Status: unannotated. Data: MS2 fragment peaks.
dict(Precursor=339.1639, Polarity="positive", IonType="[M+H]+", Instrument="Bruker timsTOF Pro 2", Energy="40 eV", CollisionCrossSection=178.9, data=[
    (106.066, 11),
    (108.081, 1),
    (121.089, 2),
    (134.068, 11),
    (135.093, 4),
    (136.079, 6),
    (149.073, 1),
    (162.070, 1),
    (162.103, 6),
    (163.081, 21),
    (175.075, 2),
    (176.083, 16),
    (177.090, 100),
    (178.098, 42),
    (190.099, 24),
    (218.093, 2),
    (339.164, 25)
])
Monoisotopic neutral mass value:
338.1554
Which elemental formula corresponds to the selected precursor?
C16H21F2N4O2+
Write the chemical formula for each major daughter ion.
178.098 C9H12N3O+, 162.103 C9H12N3+
What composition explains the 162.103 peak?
C9H12N3+
Product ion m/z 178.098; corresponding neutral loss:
C7H9F2NO
Which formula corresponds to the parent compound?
C16H20F2N4O2
Sum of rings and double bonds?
8
Which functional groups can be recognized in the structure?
amide; pyridine; pyrazole
What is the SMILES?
Cc1cc(C)c2c(OCC(=O)N(CC(F)F)C3CC3)nn(C)c2n1
Molecule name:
N-cyclopropyl-N-(2,2-difluoroethyl)-2-({1,4,6-trimethyl-1H-pyrazolo[3,4-b]pyridin-3-yl}oxy)acetamide
